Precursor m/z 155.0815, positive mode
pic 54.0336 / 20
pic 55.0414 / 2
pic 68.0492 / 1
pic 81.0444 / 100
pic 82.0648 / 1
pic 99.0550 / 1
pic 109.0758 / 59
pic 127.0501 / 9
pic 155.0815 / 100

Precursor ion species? [M+H]+. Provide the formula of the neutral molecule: C7H10N2O2. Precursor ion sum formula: C7H11N2O2+. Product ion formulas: 127.0501 C5H7N2O2+; 109.0758 C6H9N2+; 81.0444 C4H5N2+. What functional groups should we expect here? carboxylic acid; pyrazole. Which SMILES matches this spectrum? CCn1cc(CC(=O)O)cn1. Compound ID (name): 2-(1-ethyl-1H-pyrazol-4-yl)acetic acid. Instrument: Orbitrap ID-X. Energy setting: merged NCE 20/30/45/60.
